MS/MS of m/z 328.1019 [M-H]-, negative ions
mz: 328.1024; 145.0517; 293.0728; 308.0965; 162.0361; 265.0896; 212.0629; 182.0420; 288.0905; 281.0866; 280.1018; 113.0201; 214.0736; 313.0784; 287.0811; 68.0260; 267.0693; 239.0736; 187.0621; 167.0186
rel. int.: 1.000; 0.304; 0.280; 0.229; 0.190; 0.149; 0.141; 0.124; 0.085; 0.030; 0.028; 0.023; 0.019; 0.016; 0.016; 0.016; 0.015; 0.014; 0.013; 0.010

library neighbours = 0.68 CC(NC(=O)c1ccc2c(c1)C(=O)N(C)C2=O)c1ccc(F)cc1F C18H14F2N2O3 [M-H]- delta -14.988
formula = C16H13F2N5O
fragments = 308.0965 C16H11FN5O-, 293.0728 C15H8FN5O-, 288.0905 C16H10N5O-, 281.0866 C15H10FN4O-, 182.0420 C9H6F2NO-, 162.0361 C9H5FNO-, 145.0517 C7H5N4-
smiles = CC(NC(=O)c1ccnc(-n2cncn2)c1)c1cc(F)ccc1F
instrument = Bruker timsTOF Pro 2
collision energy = 20 eV
ccs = 177.0
